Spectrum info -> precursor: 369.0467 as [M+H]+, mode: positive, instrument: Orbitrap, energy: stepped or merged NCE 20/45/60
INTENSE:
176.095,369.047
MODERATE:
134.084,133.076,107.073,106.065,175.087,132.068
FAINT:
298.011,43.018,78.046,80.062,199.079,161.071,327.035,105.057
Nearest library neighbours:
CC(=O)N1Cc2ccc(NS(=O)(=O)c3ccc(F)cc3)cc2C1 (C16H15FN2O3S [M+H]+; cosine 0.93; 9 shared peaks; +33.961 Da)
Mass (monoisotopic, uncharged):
368.0398
Formula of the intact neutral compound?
C16H14ClFN2O3S
Key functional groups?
amide, aniline nitrogen, sulfonamide, benzene ring, aryl fluoride, aryl chloride
Enter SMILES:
c1(Cl)cc(F)cc(S(=O)(=O)Nc2ccc3c(c2)CN(C(C)=O)C3)c1
